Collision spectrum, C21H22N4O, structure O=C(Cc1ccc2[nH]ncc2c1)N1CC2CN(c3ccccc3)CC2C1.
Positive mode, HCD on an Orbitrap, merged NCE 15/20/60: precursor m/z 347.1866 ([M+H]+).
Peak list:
picco 44.0493: 220 C2H6N+ | picco 58.0650: 29 C3H8N+ | picco 82.0648: 28 C5H8N+ | picco 104.0491: 24 C7H6N+ | picco 106.0648: 48 C7H8N+ | picco 120.0805: 412 C8H10N+ | picco 131.0601: 1000 C8H7N2+ | picco 144.0805: 63 C10H10N+ | picco 158.0962: 36 C11H12N+ | picco 186.1026: 98 C11H12N3+ | picco 187.1231: 161 C12H15N2+ | picco 189.1386: 306 C12H17N2+ | picco 329.1762: 58 C21H21N4+ | picco 347.1864: 925 C21H23N4O+
